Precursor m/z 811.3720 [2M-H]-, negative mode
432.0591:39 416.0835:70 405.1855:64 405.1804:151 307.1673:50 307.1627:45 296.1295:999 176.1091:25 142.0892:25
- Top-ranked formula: C24H26N2O4
- Assign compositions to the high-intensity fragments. 405.1804 C24H25N2O4-; 296.1295 C18H18NO3-
- Give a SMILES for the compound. Cc1noc(C)c1COc1ccccc1C(=O)N1CCC(c2ccc(O)cc2)CC1
- MS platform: Bruker timsTOF Pro 2
- Which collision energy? 20/40/60 eV combined
- CCS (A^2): 277.6
